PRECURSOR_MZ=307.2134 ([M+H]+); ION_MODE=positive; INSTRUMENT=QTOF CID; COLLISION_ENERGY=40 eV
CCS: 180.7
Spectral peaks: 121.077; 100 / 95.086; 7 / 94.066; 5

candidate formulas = C16H26N4O2 (+1.8 ppm), C15H31ClN2O2 (-4.2 ppm), C13H30N4O2S (-9.2 ppm); 11 CHNOPSFCl formulas within 10 ppm
formula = C16H26N4O2
fragments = 121.077 C7H9N2+; 95.086 C7H11+; 94.066 C6H8N+
rdbe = 6
smiles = COCC1CCC(NC(=O)NC2CCCc3cn[nH]c32)CC1
